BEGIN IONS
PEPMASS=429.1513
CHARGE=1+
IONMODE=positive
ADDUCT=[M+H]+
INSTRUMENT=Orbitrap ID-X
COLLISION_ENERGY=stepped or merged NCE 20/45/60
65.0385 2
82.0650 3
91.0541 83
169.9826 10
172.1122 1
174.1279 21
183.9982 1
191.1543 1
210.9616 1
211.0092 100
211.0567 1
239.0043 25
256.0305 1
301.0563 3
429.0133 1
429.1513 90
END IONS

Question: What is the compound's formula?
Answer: C22H25ClN4OS
Question: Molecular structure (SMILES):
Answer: CN(CC(=O)NC1CCN(Cc2ccccc2)CC1)c1nc2c(Cl)cccc2s1
